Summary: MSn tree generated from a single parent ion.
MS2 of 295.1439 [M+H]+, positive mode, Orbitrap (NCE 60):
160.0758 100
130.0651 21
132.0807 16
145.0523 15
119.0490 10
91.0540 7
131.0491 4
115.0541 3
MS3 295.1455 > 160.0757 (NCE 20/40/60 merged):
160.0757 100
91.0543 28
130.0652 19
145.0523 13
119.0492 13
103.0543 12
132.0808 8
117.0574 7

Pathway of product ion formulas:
C18H19N2O2+ -(C8H9NO)-> C10H10NO+
Question: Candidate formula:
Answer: C18H18N2O2
Question: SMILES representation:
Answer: O=C(CN1CCc2ccccc2C1=O)NCc1ccccc1
